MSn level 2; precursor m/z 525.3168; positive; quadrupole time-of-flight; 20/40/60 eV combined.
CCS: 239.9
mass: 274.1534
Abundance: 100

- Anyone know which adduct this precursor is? [2M+Na]+
- Neutral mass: 251.1634
- Based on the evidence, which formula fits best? C13H21N3O2
